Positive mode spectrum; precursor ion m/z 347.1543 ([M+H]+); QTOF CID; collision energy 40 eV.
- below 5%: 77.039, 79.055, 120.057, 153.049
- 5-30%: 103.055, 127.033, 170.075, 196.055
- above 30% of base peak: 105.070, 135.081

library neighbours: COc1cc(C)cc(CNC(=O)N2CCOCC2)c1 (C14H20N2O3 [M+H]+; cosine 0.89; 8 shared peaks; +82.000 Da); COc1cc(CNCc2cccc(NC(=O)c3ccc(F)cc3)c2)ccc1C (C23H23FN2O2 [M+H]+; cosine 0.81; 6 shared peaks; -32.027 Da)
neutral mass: 346.1463
formula: C17H22N4O2S
precursor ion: C17H23N4O2S+
smiles: COc1ccccc1C(C)NC(=O)N1CCN(c2nccs2)CC1
